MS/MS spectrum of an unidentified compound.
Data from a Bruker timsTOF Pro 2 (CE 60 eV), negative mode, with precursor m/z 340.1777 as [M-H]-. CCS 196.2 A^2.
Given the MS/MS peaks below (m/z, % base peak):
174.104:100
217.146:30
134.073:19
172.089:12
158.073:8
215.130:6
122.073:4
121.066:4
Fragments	217.146 C12H17N4-, 215.130 C12H15N4-, 174.104 C10H12N3-, 172.089 C10H10N3-, 158.073 C9H8N3-, 134.073 C7H8N3-, 122.073 C6H8N3-, 121.066 C8H9O-
Formula	C18H23N5O2
Groups	amide, pyrrolidine
Smiles	Cc1cc(CC(=O)N2CC(c3nc(C4CC4)n[nH]3)C(C3CC3)C2)no1
